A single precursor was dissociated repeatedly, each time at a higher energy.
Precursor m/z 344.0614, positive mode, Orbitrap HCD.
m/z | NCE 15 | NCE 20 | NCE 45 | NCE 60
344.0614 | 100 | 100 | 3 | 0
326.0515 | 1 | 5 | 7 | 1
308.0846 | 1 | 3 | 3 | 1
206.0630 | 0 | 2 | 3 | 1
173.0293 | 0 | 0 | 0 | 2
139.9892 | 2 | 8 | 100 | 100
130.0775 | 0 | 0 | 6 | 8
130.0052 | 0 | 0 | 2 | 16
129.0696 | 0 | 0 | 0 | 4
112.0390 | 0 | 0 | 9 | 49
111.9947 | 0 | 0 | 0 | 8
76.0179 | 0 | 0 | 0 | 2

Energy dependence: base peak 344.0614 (C17H15ClN3OS+) at low CE -> 139.9892 (C6H3ClNO+) at high CE.
1. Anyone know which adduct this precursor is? [M+H]+
2. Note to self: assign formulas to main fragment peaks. 139.9892 C6H3ClNO+
3. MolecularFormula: C17H14ClN3OS
4. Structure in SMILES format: Cc1ccc(-c2csc(NC(=O)c3cccnc3Cl)n2)c(C)c1
